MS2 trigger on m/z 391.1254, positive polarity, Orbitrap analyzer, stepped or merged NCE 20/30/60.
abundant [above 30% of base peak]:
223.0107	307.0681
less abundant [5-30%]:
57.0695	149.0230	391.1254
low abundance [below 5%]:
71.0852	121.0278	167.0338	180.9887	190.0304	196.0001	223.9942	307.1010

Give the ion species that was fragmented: [M+H]+
Empirical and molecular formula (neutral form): C18H22N4O2S2
What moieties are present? amide; benzene ring; thiazole
Translate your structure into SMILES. CC(C)CC(=O)Nc1nc2cc3sc(NC(=O)CC(C)C)nc3cc2s1
